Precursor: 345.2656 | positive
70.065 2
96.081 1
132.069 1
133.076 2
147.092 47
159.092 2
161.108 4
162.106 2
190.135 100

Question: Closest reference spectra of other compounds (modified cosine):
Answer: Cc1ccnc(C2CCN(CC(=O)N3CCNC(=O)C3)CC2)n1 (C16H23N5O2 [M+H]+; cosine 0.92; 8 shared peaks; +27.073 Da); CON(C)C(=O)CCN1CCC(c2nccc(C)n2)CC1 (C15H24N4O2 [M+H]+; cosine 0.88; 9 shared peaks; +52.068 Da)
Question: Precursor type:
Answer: [M+H]+
Question: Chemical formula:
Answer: C20H32N4O
Question: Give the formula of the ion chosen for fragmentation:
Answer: C20H33N4O+
Question: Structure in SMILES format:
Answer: C1(c2nccc(C)n2)CCN(CCC(=O)NCC2CCCCC2)CC1
Question: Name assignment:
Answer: N-(cyclohexylmethyl)-3-[4-(4-methylpyrimidin-2-yl)piperidin-1-yl]propanamide
Question: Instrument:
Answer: Bruker timsTOF Pro 2
Question: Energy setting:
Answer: 40 eV
Question: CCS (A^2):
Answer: 198.3
